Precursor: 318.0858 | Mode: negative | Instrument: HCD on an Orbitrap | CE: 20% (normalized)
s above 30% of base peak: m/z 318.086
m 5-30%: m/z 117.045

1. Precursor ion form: [M-H]-
2. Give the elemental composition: C16H12F3N3O
3. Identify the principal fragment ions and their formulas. 117.045 C7H5N2-
4. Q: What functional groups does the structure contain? amide; benzene ring; pyridine; trifluoromethyl
5. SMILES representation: C(=O)(NCc1cccc(C(F)(F)F)c1)c1c[nH]c2ncccc12
6. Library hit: N-{[3-(TRIFLUOROMETHYL)PHENYL]METHYL}-1H-PYRROLO[2,3-B]PYRIDINE-3-CARBOXAMIDE
